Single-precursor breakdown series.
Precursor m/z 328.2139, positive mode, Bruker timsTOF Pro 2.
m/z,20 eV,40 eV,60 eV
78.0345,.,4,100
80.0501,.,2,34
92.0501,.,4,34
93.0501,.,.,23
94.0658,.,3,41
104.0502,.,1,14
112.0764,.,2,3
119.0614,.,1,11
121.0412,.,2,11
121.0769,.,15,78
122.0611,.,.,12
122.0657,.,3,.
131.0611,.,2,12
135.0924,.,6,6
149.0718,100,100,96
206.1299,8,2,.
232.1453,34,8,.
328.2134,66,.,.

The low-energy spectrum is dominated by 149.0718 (C8H9N2O+), the high-energy spectrum by 78.0345 (C5H4N+).
1. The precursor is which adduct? [M+H]+
2. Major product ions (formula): 232.1453 C13H18N3O+; 149.0718 C8H9N2O+; 131.0611 C8H7N2+; 121.0769 C7H9N2+; 121.0412 C6H5N2O+; 119.0614 C7H7N2+; 104.0502 C7H6N+; 94.0658 C6H8N+
3. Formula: C18H25N5O
4. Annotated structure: O=C(c1cccnc1N(C)C)N1CCCC1Cn1nc(C)cc1C
5. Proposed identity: 3-{2-[(3,5-dimethyl-1H-pyrazol-1-yl)methyl]pyrrolidine-1-carbonyl}-N,N-dimethylpyridin-2-amine
